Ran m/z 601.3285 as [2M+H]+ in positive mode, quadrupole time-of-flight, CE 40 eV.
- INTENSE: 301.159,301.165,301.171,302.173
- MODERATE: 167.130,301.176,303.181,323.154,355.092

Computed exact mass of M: 300.1620. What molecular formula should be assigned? C13H24N4O2S. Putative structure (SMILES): CCC(CC)S(=O)(=O)NCc1nnc(C2CCC2)n1C.
